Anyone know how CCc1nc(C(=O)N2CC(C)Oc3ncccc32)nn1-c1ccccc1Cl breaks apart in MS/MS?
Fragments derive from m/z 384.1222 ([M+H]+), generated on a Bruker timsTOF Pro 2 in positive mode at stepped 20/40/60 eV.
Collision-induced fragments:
99.0003  19 | 111.0002  15 C6H4Cl+ | 139.0064  7 | 151.0062  53 | 177.0666  5 C9H9N2O2+ | 179.0011  6 | 208.0642  4 C10H11ClN3+ | 234.0436  100 C11H9ClN3O+ | 252.0539  11 | 264.0902  11 | 366.1127  5 C19H17ClN5O+ | 384.1229  67 C19H19ClN5O2+
